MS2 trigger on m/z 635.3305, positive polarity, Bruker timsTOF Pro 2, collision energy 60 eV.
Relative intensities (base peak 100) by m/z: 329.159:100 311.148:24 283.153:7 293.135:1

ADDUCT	[2M+Na]+
FORMULA	C15H22N4O3
FRAGMENTS	329.159 C15H22N4NaO3+; 311.148 C15H20N4NaO2+; 283.153 C14H20N4NaO+
SMILES	O=C(CN1CCCCC(O)C1=O)Nc1cc2n(n1)CCCC2
